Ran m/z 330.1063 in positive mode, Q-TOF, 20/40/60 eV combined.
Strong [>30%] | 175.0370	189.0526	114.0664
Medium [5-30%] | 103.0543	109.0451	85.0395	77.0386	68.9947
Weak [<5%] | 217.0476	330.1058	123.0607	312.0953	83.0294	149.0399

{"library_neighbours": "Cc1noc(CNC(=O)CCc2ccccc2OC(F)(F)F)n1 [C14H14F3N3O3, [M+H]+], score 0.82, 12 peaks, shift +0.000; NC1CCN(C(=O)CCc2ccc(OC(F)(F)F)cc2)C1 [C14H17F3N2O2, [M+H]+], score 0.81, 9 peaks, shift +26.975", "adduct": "[M+H]+", "candidate_formulas": "C14H14F3N3O3 (+0.9 ppm), C11H19Cl2F2N5 (+1.4 ppm), C12H11N9O3 (+1.6 ppm), C8H16F5N3O5 (-6.0 ppm), C20H12FN3O (+7.8 ppm); 62 CHNOPSFCl formulas within 10 ppm", "formula": "C14H14F3N3O3", "smiles": "Cc1noc(CNC(=O)CCc2ccc(OC(F)(F)F)cc2)n1"}
